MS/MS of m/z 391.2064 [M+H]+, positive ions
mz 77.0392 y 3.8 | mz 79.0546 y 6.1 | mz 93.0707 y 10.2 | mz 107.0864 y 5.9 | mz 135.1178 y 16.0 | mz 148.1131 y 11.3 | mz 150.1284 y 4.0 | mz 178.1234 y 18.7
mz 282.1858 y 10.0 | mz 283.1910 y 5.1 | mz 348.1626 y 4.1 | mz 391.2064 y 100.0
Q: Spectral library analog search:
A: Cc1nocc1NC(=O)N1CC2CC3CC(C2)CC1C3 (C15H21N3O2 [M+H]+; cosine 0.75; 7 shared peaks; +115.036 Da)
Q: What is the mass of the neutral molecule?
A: 390.1977
Q: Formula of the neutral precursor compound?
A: C21H30N2O3S
Q: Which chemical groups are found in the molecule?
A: amide, sulfonamide, benzene ring
Q: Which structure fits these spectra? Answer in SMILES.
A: CC(C(=O)N1CC2CC3CC(C2)CC1C3)c1ccc(S(=O)(=O)N(C)C)cc1
Q: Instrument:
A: Bruker timsTOF Pro 2
Q: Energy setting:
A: stepped 20/40/60 eV
Q: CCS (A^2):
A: 200.4
